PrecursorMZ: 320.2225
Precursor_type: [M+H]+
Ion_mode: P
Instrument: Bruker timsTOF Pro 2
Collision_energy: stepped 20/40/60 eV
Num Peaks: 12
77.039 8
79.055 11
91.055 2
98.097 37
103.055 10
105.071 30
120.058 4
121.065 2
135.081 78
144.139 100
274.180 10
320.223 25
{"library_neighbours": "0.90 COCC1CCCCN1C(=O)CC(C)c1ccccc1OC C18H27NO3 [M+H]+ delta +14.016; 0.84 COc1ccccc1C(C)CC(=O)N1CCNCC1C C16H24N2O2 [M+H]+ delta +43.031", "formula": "C19H29NO3", "fragments": "144.139 C8H18NO+; 135.081 C9H11O+; 105.071 C8H9+; 98.097 C6H12N+; 79.055 C6H7+", "smiles": "C(C)OCC1CCCCN1C(=O)CC(C)c1ccccc1OC"}
